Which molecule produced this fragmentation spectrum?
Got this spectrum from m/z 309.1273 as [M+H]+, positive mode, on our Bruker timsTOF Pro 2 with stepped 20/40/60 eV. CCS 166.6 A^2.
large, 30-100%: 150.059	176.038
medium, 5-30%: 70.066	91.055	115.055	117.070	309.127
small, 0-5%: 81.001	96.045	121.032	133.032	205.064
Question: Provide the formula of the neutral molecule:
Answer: C15H20N2O3S
Question: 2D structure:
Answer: CS(=O)(=O)C1CCN(C(=O)NCC2Cc3ccccc32)C1
Question: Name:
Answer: N-({bicyclo[4.2.0]octa-1,3,5-trien-7-yl}methyl)-3-methanesulfonylpyrrolidine-1-carboxamide
